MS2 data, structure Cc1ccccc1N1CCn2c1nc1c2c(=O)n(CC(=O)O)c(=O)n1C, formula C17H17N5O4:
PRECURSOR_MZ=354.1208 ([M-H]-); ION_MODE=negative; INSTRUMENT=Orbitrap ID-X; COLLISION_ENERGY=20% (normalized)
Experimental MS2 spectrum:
131.061=141 253.108=60 254.103=149 282.097=91 296.114=112 310.129=999 354.120=113
